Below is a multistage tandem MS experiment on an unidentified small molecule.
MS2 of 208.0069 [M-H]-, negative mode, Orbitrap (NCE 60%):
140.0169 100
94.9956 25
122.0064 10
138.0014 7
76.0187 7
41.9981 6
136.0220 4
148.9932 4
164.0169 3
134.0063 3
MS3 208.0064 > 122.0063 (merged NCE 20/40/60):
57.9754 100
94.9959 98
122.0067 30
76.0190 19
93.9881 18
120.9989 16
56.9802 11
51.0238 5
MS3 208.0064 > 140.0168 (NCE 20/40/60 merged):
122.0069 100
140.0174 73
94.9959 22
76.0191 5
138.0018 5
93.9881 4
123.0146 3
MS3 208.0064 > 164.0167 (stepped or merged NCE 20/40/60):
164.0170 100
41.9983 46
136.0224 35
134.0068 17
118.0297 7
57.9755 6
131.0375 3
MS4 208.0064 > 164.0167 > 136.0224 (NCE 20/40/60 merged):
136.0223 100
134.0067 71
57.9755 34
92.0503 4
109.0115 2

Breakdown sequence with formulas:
C9H6NO3S- -(C3H2O3)-> C6H4NS-
C9H6NO3S- -(C3O2)-> C6H6NOS-
C9H6NO3S- -(CO2)-> C8H6NOS- -(CO)-> C7H6NS-
{"formula": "C9H7NO3S", "smiles": "O=C1CSc2cc(C(=O)O)ccc2N1"}
